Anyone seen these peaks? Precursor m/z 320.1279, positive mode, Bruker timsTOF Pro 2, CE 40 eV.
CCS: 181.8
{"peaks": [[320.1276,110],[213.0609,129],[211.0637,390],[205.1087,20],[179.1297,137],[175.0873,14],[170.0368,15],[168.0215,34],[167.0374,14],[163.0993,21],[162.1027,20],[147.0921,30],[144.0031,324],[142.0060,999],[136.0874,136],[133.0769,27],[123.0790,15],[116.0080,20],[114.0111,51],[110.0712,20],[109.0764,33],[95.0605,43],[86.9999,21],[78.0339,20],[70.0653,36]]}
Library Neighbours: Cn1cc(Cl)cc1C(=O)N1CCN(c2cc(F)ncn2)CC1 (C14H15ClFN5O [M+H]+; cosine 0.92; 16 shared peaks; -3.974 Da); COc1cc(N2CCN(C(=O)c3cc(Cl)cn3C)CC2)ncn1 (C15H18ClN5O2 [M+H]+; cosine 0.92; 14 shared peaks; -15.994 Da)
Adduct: [M+H]+
Formula: C15H18ClN5O
Fragments: 211.0637 C10H12ClN2O+, 179.1297 C9H15N4+, 142.0060 C6H5ClNO+
Smiles: Cc1nccc(N2CCN(C(=O)c3cc(Cl)cn3C)CC2)n1
